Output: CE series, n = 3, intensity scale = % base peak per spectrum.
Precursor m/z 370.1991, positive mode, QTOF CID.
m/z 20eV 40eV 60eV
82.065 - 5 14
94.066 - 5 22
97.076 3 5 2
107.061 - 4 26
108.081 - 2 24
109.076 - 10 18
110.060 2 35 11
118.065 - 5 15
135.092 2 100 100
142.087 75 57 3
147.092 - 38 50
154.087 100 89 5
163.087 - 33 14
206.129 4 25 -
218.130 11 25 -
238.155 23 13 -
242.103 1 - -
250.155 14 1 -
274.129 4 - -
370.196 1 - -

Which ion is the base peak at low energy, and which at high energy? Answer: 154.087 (C8H12NO2+) and 135.092 (C8H11N2+), respectively.
- which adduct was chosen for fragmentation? [M+H]+
- Major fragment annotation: 250.155 C13H20N3O2+, 238.155 C12H20N3O2+, 218.130 C12H16N3O+, 206.129 C11H16N3O+, 163.087 C9H11N2O+, 154.087 C8H12NO2+, 147.092 C9H11N2+, 142.087 C7H12NO2+
- Proposed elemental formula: C18H23N7O2
- Annotation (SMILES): COCCN1C(=O)CC(CNc2cnc(C#N)cn2)C1c1cnn(C)c1C
